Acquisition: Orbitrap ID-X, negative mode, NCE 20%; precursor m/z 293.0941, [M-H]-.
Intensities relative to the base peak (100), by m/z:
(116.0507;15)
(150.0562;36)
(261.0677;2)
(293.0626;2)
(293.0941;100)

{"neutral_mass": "294.1004", "candidate_formulas": "C12H17F3N2OS (0.0 ppm), C14H21ClF2S (-2.3 ppm), C17H14N2O3 (+3.2 ppm), C9H15F5N2O3 (+3.7 ppm); 19 CHNOPSFCl formulas within 5 ppm", "formula": "C17H14N2O3", "fragments": "150.0562 C8H8NO2-, 116.0507 C8H6N-", "class": "Benzenoids > Benzene and substituted derivatives", "smiles": "COC(=O)c1ccccc1NC(=O)c1c[nH]c2ccccc12", "name": "Cephalandole B"}
